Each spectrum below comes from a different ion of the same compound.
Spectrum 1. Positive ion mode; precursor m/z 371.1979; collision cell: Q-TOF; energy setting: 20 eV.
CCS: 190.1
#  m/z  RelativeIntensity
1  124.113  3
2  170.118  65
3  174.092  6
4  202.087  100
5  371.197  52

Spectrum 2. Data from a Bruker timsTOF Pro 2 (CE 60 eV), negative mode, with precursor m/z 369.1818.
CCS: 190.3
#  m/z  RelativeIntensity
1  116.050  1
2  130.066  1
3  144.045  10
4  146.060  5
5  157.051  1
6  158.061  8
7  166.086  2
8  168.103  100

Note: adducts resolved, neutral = 370.1906 from 371.1979 as [M+H]+, 370.1891 from 369.1818 as [M-H]-.
Q: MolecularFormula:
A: C21H26N2O4
Q: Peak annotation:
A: from the [M-H]- precursor, 168.103 C9H14NO2-, 158.061 C10H8NO-, 146.060 C9H8NO-, 144.045 C9H6NO-
Q: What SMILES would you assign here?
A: O=C1Nc2ccccc2CC1CCC(=O)N1C(C(=O)O)CC2CCCCC21
